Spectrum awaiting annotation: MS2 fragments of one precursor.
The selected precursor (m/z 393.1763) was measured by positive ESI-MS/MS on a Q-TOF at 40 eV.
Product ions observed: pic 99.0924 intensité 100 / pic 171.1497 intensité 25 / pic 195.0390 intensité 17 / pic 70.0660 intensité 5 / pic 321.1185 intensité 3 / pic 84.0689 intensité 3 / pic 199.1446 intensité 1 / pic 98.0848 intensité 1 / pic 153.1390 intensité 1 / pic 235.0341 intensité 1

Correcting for [M+H]+, the parent compound comes out at 393.1763 - 1.0073 = 392.1690 Da.
Elemental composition C19H25FN4O2S (+2.0 ppm, RDBE 9), picked from 113 formulas within 10 ppm.
So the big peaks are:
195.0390 C9H8FN2S+, loss of C10H18N2O2
171.1497 C9H19N2O+, loss of C10H7FN2OS
99.0924 C5H11N2+, loss of C14H15FN2O2S
70.0660 C4H8N+, loss of C15H18FN3O2S
Assign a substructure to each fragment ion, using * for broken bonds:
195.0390 *Nc1nc(-c2ccc(F)cc2)cs1
171.1497 *CN1CCN(C(C)(C)CO)CC1
99.0924 *CN1CCN(*)CC1
The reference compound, CC(C)(CO)N1CCN(CC(=O)Nc2nc(-c3ccc(F)cc3)cs2)CC1, has the formula C19H25FN4O2S.
